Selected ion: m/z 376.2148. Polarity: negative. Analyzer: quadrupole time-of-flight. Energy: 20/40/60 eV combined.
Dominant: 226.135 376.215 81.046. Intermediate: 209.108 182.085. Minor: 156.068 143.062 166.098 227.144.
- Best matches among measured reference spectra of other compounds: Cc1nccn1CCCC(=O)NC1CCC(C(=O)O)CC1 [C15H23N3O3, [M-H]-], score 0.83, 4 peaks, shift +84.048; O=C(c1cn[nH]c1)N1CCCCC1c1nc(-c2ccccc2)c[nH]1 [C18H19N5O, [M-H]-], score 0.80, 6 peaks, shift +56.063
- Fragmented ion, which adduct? [M-H]-
- Anyone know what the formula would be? C22H27N5O
- Can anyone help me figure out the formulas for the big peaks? 226.135 C14H16N3-, 209.108 C14H13N2-, 182.085 C12H10N2-, 156.068 C10H8N2-, 81.046 C4H5N2-
- Rings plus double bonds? 12
- Write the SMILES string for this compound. Cc1nccn1CCCC(=O)N1CCCCC1c1nc(-c2ccccc2)c[nH]1
